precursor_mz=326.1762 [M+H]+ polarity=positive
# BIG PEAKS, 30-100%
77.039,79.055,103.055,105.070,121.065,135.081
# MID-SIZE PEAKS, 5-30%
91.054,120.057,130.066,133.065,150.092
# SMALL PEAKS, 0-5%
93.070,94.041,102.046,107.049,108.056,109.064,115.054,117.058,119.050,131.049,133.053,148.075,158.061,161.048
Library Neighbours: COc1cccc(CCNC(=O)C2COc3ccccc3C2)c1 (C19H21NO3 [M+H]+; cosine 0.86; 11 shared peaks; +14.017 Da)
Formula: C20H23NO3
Precursor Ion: C20H24NO3+
Fragments: 121.065 C8H9O+; 105.070 C8H9+; 103.055 C8H7+
Name: 1-(7-hydroxy-1,2,3,4-tetrahydroisoquinolin-2-yl)-3-(3-methoxyphenyl)butan-1-one
Smiles: COc1cccc(C(C)CC(=O)N2CCc3ccc(O)cc3C2)c1
Instrument: Bruker timsTOF Pro 2
Collision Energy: 60 eV
Ccs: 181.1
